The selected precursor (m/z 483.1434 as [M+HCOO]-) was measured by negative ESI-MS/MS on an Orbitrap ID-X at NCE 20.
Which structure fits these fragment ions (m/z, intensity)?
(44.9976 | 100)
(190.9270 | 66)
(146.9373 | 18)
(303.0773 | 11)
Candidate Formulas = C22H27ClO7 (+1.5 ppm), C22H15FN10 (-3.0 ppm), C28H22O5 (-3.5 ppm); 125 CHNOPSFCl formulas within 5 ppm
Formula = C22H27ClO7
Groups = alcohol, methoxy, benzene ring, aryl chloride
Smiles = OC1C(CO)OC(OC)(c2ccc(Cl)c(Cc3ccc(OCC)cc3)c2)C(O)C1O
